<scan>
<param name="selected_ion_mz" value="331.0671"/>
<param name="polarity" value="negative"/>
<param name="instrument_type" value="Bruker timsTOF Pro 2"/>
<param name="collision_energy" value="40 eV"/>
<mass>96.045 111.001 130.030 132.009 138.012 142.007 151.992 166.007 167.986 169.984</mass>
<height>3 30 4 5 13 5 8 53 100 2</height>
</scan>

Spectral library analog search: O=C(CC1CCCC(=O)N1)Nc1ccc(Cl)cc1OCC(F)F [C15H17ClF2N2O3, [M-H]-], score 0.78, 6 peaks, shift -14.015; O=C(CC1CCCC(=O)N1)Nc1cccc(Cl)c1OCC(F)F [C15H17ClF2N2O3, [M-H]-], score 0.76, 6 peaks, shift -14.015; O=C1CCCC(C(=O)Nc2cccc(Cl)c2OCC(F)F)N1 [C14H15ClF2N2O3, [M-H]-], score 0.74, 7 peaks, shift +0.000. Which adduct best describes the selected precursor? [M-H]-. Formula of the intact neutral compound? C14H15ClF2N2O3. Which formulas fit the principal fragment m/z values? 167.986 C7H3ClNO2-; 166.007 C8H5ClNO-; 138.012 C7H5ClN-; 132.009 C7H2NO2-; 111.001 C6H4Cl-. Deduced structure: C(=O)(Nc1ccc(Cl)cc1OCC(F)F)C1CCCC(=O)N1.
